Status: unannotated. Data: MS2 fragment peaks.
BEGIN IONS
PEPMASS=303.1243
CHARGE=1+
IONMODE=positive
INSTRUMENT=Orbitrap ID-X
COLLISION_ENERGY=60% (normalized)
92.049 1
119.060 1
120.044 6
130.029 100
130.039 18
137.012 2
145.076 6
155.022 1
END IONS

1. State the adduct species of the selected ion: [M+H]+
2. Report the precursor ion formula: C18H15N4O+
3. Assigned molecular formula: C18H14N4O
4. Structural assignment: N#Cc1cccc(C(=O)N2CC(n3cnc4ccccc43)C2)c1
